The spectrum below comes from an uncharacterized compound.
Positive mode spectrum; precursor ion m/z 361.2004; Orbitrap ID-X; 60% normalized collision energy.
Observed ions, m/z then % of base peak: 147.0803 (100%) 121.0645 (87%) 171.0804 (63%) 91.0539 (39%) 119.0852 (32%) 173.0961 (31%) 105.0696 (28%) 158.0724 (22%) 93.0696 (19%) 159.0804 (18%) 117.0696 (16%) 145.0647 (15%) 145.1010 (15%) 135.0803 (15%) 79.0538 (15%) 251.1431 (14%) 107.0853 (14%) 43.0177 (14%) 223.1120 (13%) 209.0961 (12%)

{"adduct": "[M+H]+", "neutral_mass": "360.1937", "precursor_ion": "C21H29O5+", "fragments": "171.0804 C12H11O+; 147.0803 C10H11O+; 121.0645 C8H9O+", "formula": "C21H28O5", "rdbe": "8", "class": "Hydroxysteroids", "groups": "ketone; alcohol; steroid-type tetracycle", "name": "prednisolone", "smiles": "CC12C=CC(=O)C=C1CCC1C2C(O)CC2(C)C1CCC2(O)C(=O)CO"}
